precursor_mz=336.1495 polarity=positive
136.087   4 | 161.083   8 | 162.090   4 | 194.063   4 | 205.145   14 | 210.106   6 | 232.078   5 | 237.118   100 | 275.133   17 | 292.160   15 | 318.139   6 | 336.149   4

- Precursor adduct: [M+H]+
- Molecular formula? C15H21N5O2S
- Write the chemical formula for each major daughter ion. 292.160 C14H22N5S+, 275.133 C14H19N4S+, 237.118 C11H17N4S+
- Losses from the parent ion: CO2 (carbon dioxide) to 292.160
- What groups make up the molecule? carbamate; thioether; pyrimidine
- Structure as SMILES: CCCCc1c(C)nc2nc(SCC3CNC(=O)O3)nn2c1C
- MS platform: Bruker timsTOF Pro 2
- Which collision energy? 40 eV
- CCS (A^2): 177.8
